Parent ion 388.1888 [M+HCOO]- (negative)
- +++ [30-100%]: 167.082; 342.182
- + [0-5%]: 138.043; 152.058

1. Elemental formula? C19H25N3O3
2. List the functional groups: ester; urea; benzene ring
3. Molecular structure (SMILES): CCOC(=O)c1cc(NC(=O)NC(C)CCc2ccccc2)cn1C
4. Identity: ethyl 1-methyl-4-{[(4-phenylbutan-2-yl)carbamoyl]amino}-1H-pyrrole-2-carboxylate
5. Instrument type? Bruker timsTOF Pro 2
6. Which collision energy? 20 eV
7. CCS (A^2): 207.7
